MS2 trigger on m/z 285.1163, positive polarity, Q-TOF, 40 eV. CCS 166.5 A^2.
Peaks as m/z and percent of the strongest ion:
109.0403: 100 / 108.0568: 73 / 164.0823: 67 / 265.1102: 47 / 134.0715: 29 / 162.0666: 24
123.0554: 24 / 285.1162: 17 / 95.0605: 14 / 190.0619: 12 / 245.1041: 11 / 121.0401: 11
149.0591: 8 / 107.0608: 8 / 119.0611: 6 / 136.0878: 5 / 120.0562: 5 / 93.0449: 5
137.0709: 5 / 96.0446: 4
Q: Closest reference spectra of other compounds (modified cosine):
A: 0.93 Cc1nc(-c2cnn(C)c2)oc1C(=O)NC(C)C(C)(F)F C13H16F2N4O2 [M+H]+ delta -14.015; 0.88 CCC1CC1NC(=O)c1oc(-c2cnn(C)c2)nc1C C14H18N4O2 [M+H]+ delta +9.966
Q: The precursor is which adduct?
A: [M+H]+
Q: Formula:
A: C12H14F2N4O2
Q: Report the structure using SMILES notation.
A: Cc1nc(-c2cnn(C)c2)oc1C(=O)NCC(C)(F)F
Q: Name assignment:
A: N-(2,2-difluoropropyl)-4-methyl-2-(1-methyl-1H-pyrazol-4-yl)-1,3-oxazole-5-carboxamide
